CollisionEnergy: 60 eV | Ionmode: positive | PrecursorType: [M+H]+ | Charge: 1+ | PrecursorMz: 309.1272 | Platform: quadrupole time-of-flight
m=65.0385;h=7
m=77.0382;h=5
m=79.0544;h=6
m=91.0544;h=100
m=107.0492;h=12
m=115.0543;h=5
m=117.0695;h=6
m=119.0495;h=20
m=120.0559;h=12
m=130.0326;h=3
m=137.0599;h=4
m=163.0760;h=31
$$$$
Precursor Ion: C15H21N2O3S+
Formula: C15H20N2O3S
Smiles: CC(NC(=O)N1CCSCC1)c1ccc2c(c1)OCCO2
Name: N-[1-(2,3-dihydro-1,4-benzodioxin-6-yl)ethyl]thiomorpholine-4-carboxamide
